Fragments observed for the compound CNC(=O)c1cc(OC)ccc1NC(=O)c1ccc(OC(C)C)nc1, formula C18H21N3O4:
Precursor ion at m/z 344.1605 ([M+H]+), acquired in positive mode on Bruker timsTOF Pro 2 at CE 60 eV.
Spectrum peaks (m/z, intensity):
over 30%:
94.0294, 120.0449, 122.0242, 122.0606
5 to 30%:
176.0349, 182.0480, 210.0432, 228.0536
